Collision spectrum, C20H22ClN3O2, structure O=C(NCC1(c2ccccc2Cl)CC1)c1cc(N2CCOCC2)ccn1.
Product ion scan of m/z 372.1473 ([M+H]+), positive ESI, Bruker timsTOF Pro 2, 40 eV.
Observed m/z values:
over 30%:
129.070, 130.078, 163.087, 165.047, 208.109
5 to 30%:
125.016, 128.062, 137.016, 190.098, 191.082
